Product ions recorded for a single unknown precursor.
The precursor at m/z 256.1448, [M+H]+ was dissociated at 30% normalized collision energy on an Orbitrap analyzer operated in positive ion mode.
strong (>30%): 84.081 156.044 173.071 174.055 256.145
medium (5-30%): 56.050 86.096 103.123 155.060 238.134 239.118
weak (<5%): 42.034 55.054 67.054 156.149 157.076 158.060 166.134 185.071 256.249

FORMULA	C15H17N3O
SMILES	O=C(NC1CCNCC1)c1cccc2cccnc12
